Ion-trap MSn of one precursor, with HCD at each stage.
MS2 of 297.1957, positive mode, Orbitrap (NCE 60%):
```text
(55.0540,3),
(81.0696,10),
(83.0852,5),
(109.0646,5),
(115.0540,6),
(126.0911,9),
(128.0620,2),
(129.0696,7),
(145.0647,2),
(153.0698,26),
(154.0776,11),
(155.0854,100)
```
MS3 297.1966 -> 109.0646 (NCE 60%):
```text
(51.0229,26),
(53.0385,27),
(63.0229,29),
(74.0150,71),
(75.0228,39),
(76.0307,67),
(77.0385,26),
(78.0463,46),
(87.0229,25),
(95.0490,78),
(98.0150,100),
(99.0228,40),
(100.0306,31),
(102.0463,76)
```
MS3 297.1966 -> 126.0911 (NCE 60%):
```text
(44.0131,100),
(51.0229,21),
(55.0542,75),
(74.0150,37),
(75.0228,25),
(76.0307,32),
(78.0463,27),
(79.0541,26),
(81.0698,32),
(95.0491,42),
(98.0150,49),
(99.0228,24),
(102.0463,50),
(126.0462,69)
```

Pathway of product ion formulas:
C19H25N2O+ -(C12H16N2)-> C7H9O+
C19H25N2O+ -(C12H13N)-> C7H12NO+
adduct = [M+H]+
formula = C19H24N2O
smiles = CC(NC(=O)C1CCCC1CN)c1cccc2ccccc12
